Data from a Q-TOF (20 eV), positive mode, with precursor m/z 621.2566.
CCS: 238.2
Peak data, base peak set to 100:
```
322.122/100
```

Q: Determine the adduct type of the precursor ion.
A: [2M+Na]+
Q: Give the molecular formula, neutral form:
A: C15H19F2NO3
